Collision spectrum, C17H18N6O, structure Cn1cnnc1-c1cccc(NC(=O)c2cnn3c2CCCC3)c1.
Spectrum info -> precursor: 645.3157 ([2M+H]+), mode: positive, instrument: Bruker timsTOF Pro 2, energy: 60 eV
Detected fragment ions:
strong (>30%): 323.1624 [C17H19N6O+]
medium (5-30%): 123.0921 [C7H11N2+] 149.0715 [C8H9N2O+] 201.0780 [C10H9N4O+]
CCS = 248.9
